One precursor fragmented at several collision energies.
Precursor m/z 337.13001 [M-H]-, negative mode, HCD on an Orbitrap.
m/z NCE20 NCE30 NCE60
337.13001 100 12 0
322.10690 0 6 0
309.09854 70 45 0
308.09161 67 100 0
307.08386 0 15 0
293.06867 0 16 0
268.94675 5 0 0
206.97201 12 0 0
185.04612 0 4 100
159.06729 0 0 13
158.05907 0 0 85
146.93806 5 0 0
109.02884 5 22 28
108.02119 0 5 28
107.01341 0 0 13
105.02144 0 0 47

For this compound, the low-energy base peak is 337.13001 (C18H17N4O3-) and the high-energy base peak is 185.04612 (C9H5N4O-).
fragments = 309.09854 C16H13N4O3-; 308.09161 C16H12N4O3-; 307.08386 C16H11N4O3-; 293.06867 C15H9N4O3-; 185.04612 C9H5N4O-; 159.06729 C8H7N4-; 158.05907 C8H6N4-
formula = C18H18N4O3
smiles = c1cc(NC(=O)c2ccc(OCC)c(OC)c2)cc(-c2ncn[nH]2)c1
